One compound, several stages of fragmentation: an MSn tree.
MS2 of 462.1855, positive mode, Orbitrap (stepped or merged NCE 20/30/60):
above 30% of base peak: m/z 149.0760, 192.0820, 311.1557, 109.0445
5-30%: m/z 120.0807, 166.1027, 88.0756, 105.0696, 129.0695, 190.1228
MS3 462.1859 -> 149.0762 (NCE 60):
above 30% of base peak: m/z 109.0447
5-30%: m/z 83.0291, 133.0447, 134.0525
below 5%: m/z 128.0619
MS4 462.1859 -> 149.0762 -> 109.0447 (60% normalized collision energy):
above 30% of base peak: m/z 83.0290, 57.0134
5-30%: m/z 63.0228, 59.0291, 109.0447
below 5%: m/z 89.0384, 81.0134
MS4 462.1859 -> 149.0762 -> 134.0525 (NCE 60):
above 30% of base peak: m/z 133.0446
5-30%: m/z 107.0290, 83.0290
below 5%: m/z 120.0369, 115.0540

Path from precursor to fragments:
C23H29FN3O4S+ -(C13H19N3O4S)-> C10H10F+ -(C3H4)-> C7H6F+
C23H29FN3O4S+ -(C13H19N3O4S)-> C10H10F+ -(CH3)-> C9H7F+
1. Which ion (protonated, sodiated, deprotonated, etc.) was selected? [M+H]+
2. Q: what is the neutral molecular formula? C23H28FN3O4S
3. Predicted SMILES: O=C(NCc1ccccc1CS(=O)(=O)N1CCOCC1)N1CCCC1c1ccc(F)cc1
